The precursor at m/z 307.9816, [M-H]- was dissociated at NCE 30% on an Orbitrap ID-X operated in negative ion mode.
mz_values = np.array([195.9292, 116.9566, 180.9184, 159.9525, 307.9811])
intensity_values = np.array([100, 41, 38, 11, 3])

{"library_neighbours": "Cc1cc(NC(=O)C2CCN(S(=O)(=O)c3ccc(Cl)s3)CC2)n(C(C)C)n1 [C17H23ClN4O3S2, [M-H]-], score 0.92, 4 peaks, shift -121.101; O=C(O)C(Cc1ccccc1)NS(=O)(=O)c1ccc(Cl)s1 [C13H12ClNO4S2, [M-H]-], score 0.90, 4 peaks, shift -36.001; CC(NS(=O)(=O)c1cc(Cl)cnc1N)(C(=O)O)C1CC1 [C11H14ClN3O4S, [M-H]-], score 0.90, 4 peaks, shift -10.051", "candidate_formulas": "C8H8FN3O5S2 (-0.2 ppm), C10H12ClNO4S2 (-2.4 ppm), C8H12Cl2F2NO3P (-3.6 ppm); 31 CHNOPSFCl formulas within 5 ppm", "formula": "C10H12ClNO4S2", "fragments": "195.9292 C4H3ClNO2S2-; 180.9184 C4H2ClO2S2-; 159.9525 C4H2NO2S2-; 116.9566 C4H2ClS-", "rdbe": "5", "smiles": "O=C(O)C1(NS(=O)(=O)c2ccc(Cl)s2)CCCC1", "name": "1-(5-chlorothiophene-2-sulfonamido)cyclopentane-1-carboxylic acid"}
